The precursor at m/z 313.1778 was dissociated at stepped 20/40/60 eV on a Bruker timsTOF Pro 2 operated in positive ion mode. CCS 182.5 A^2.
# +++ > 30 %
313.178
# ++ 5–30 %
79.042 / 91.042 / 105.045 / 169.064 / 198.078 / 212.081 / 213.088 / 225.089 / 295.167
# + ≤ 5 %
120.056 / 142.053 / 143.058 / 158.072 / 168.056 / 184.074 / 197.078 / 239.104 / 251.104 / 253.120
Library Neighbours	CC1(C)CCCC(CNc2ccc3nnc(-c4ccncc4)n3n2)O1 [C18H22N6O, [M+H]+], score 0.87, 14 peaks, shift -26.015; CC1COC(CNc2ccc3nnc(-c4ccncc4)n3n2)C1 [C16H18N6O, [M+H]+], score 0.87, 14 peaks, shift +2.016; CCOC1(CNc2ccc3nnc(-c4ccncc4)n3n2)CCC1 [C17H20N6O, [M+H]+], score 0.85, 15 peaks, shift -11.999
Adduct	[M+H]+
Neutral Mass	312.1699
Candidate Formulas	C16H20N6O (+2.1 ppm), C12H25FN2O6 (+2.8 ppm), C14H30FO2PS (+5.5 ppm); 31 CHNOPSFCl formulas within 10 ppm
Formula	C16H20N6O
Fragments	295.167 C16H19N6+; 251.104 C13H11N6+; 225.089 C11H9N6+; 213.088 C10H9N6+; 198.078 C10H8N5+; 79.042 C5H5N+
Smiles	CC(C)CC(O)CNc1ccc2nnc(-c3ccncc3)n2n1
